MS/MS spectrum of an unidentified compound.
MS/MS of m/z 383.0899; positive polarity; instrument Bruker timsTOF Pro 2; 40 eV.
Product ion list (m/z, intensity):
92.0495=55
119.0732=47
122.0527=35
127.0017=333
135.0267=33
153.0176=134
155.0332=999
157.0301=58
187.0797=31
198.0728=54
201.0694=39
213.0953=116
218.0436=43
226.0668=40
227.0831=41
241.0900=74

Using [M+H]+, the arithmetic 383.0899 - 1.0073 gives 382.0826 Da for M.
Filtering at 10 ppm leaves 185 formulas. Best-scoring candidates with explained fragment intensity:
C11H19ClN6O5S 0.0 ppm, 100%
C17H11FN6O4 +0.1 ppm, 100%
C17H19FN2O3S2 +1.3 ppm, 100%
C16H18N2O7S -2.2 ppm, 100%
NOTE: C17H19FN2O3S2 and C17H11FN6O4 tie on coverage -> reporting C17H19FN2O3S2 (+1.3 ppm, RDBE 9)
Consistent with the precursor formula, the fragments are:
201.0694 C8H13N2O2S+, loss of C9H7FOS
155.0332 C8H8FS+, loss of C9H12N2O3S
153.0176 C8H6FS+, loss of C9H14N2O3S
135.0267 C8H7S+, loss of C9H13FN2O3S
127.0017 C6H4FS+, loss of C11H16N2O3S
119.0732 C8H9N+, loss of C9H11FNO3S2
92.0495 C6H6N+, loss of C11H14FNO3S2
Identified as c1c(NC(=O)C(C)Sc2ccccc2F)cccc1S(=O)(=O)N(C)C (molecular formula C17H19FN2O3S2).
